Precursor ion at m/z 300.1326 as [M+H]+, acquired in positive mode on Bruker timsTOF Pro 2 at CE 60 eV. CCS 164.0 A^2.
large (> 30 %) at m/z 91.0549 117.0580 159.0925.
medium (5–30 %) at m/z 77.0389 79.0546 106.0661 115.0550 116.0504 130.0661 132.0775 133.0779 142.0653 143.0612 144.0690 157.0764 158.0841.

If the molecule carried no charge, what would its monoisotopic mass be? 299.1245
Formula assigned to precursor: C14H17F3N3O+
Product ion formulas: 158.0841 C10H10N2+, 142.0653 C10H8N+, 117.0580 C5H8FNO+, 116.0504 C5H7FNO+, 77.0389 C6H5+
Assign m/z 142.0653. C10H8N+
Which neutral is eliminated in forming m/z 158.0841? C4H7F3NO
Class-specific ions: 77.0389 = phenyl
Best-fit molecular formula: C14H16F3N3O
Total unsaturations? 7
Key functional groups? amide, benzene ring, imidazole, trifluoromethyl
Candidate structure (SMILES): Cc1cccc2nc(CNC(=O)CCC(F)(F)F)n(C)c12
